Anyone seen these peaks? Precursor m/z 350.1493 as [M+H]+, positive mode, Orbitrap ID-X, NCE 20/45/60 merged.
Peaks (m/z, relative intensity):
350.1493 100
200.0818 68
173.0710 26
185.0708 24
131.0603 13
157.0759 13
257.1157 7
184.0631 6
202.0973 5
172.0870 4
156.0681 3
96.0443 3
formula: C20H19N3O3
smiles: CC(Oc1ccccc1)C(=O)N1CCc2nc3ccccn3c(=O)c2C1
